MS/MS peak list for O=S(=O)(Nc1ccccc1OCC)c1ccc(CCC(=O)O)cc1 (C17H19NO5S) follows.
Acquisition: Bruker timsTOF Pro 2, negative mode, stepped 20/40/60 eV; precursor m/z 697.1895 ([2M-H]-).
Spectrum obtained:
136.076   4 (C8H10NO-), 167.018   10 (C8H7O2S-), 168.026   12 (C8H8O2S-), 177.092   2, 213.022   17 (C9H9O4S-), 241.054   57, 348.091   100 (C17H18NO5S-)
CCS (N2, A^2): 245.6
